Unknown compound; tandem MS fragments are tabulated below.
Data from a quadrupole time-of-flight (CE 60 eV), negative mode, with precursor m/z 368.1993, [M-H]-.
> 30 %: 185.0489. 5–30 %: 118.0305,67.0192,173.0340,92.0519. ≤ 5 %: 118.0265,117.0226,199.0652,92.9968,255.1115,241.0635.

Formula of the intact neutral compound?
C21H27N3O3
Functional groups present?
amide; tertiary amine; benzene ring; furan
Canonical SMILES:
CN(C)C1(CNC(=O)c2ccc(NC(=O)c3ccco3)cc2)CCCCC1
What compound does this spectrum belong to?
N-[4-({[1-(dimethylamino)cyclohexyl]methyl}carbamoyl)phenyl]furan-2-carboxamide
